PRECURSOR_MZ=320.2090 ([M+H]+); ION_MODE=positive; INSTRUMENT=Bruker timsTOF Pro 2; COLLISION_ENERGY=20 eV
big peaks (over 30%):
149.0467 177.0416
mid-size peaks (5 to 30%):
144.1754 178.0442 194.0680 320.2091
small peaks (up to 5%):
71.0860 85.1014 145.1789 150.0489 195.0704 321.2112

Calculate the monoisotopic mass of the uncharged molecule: 319.2008
Write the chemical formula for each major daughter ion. 194.0680 C7H8N5O2+, 177.0416 C7H5N4O2+, 149.0467 C6H5N4O+, 144.1754 C9H22N+
Determine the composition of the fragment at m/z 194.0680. C7H8N5O2+
Neutral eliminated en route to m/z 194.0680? C9H18
Which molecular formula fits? C16H25N5O2
Structure, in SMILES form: C(C)(C)CC(CC(C)C)NC(=O)Cn1ncn2nccc2c1=O
